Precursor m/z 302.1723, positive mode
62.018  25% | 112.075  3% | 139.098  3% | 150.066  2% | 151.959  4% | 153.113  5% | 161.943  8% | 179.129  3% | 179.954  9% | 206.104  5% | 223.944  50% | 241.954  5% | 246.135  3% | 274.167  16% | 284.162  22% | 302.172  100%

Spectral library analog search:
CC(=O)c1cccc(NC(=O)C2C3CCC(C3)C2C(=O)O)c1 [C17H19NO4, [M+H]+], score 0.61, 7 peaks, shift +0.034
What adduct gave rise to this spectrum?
[M+H]+
So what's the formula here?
C14H19N7O
Fragment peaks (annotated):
284.162 C14H18N7+; 153.113 C7H13N4+
Neutral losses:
H2O (water) to 284.162
Can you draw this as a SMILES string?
CC1CN(C(=O)c2cn(CC3CCC3)nn2)c2ncnn2C1
Which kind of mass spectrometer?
Orbitrap ID-X
CE:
NCE 20
